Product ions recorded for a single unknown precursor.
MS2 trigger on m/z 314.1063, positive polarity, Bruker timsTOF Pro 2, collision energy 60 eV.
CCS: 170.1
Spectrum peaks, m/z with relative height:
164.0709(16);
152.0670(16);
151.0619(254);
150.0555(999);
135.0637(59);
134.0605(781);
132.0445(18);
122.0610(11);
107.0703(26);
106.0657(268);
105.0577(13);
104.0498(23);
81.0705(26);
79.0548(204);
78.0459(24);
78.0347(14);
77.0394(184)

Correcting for [M+H]+, the parent compound comes out at 314.1063 - 1.0073 = 313.0990 Da.
Candidate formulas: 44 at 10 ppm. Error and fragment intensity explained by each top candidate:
C12H13F2N5O3 +1.2 ppm, 99%
C14H19NO5S +2.0 ppm, 100%
C12H16FN5O2S -5.9 ppm, 100%
Result: C14H19NO5S (+2.0 ppm, RDBE 6). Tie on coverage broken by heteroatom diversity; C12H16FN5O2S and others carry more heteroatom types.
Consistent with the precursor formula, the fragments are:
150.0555 C8H8NO2+, loss of C6H12O3S
134.0605 C8H8NO+, loss of C6H12O4S
106.0657 C7H8N+, loss of C7H12O5S
79.0548 C6H7+, loss of C8H13NO5S
77.0394 C6H5+, loss of C8H15NO5S; phenyl
The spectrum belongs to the C14H19NO5S compound c1cc(N(C)S(=O)(=O)CC2CCCCO2)ccc1C(=O)O.
